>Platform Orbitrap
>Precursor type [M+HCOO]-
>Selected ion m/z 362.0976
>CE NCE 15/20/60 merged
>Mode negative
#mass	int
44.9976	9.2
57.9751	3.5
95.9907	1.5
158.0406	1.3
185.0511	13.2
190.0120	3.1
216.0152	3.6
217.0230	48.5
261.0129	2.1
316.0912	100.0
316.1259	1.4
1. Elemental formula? C16H16FN3OS
2. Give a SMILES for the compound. CC(C)(C)NC(=O)c1csc2nc(-c3ccc(F)cc3)cn12
